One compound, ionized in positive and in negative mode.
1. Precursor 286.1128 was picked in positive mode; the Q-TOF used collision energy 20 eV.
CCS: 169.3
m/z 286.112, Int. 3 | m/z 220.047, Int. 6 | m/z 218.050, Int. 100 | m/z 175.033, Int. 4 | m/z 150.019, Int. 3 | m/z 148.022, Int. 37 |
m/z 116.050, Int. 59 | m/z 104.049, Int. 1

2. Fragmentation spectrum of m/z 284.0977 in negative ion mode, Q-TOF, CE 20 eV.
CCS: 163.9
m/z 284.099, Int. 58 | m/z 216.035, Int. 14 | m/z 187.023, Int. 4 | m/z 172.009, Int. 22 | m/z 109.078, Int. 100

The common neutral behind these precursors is 285.1055 from 286.1128 as [M+H]+, 285.1050 from 284.0977 as [M-H]-.
Q: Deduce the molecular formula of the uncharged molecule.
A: C14H15N5S
Q: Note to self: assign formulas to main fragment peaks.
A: from the [M-H]- precursor, 216.035 C9H6N5S-; 187.023 C9H5N3S-
Q: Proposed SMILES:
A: N#Cc1ccc(CSc2nnnn2C2CCCC2)cc1
